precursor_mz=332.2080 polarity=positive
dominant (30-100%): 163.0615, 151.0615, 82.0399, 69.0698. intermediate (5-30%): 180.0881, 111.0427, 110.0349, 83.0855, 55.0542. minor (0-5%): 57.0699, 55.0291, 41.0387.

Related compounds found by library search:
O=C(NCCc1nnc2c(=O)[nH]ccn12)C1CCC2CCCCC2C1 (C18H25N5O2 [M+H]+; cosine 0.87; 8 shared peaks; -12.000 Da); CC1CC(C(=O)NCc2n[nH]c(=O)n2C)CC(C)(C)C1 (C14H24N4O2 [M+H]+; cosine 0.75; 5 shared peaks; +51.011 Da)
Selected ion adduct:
[M+H]+
Formula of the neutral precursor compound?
C17H25N5O2
Which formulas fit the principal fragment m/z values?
163.0615 C7H7N4O+, 151.0615 C6H7N4O+, 69.0698 C5H9+
SMILES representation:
CC(C)C1CCC(C(=O)NCCc2nnc3c(=O)[nH]ccn23)CC1
MS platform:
Orbitrap ID-X
Which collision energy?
NCE 60
